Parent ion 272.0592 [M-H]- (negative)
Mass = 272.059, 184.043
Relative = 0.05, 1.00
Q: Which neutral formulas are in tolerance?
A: C12H8FN5O2 (+1.0 ppm), C14H12ClN3O (-1.5 ppm), C11H15NO5S (-2.3 ppm), C7H9ClFN9 (+4.1 ppm); 13 CHNOPSFCl formulas within 5 ppm
Q: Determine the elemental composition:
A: C11H15NO5S
Q: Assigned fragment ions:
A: 184.043 C8H10NO2S-
Q: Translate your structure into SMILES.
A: Cc1ccc(S(=O)(=O)NCC(O)C(=O)O)c(C)c1
Q: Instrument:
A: Orbitrap ID-X
Q: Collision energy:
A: NCE 30
